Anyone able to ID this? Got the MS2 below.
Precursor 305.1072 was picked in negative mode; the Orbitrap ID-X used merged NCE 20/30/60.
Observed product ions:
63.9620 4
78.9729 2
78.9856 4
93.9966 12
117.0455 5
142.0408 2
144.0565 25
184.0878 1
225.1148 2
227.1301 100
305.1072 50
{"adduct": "[M-H]-", "formula": "C14H18N4O2S", "groups": "aniline nitrogen, sulfonamide, benzene ring, pyrrolidine, pyrimidine", "smiles": "c1ccc2c(NCC3CCN(S(C)(=O)=O)C3)ncnc2c1"}
